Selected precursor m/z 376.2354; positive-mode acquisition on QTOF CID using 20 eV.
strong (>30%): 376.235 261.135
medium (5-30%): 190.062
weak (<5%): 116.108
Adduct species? [M+H]+. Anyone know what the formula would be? C19H29N5O3. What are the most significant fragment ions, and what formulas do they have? 261.135 C13H17N4O2+; 190.062 C9H8N3O2+; 116.108 C6H14NO+. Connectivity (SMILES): Cc1oc(-c2cnn(C)c2)nc1C(=O)NCC(C)(C)N1CC(C)OC(C)C1.
